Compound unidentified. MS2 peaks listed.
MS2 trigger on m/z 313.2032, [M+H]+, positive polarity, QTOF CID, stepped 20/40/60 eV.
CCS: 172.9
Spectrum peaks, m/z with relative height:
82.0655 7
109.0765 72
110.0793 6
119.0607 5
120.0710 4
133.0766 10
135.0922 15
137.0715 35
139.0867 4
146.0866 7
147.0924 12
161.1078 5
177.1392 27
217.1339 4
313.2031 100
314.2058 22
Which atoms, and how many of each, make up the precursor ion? C18H25N4O+. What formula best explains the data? C18H24N4O. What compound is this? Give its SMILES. Cc1cc(C)n(CC(=O)N2c3ccccc3N(C)CCC2C)n1.
